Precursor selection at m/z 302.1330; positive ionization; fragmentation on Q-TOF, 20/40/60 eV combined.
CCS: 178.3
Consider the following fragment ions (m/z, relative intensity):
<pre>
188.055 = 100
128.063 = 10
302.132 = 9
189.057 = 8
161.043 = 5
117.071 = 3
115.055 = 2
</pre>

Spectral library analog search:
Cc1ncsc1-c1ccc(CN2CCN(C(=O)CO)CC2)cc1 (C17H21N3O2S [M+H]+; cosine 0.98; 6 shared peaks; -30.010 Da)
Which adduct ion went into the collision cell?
[M+H]+
Candidate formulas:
C16H19N3OS (+2.8 ppm), C15H24ClNOS (-3.3 ppm), C12H25ClFNO2S (-7.1 ppm), C13H15N7O2 (-10.0 ppm); 32 CHNOPSFCl formulas within 10 ppm
Which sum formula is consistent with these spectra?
C16H19N3OS
Which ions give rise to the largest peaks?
188.055 C11H10NS+; 128.063 C10H8+; 117.071 C9H9+
functional_groups:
amide, tertiary amine, benzene ring, pyrrolidine, thiazole
Structure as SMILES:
Cc1ncsc1-c1ccc(CN2CCC(C(N)=O)C2)cc1
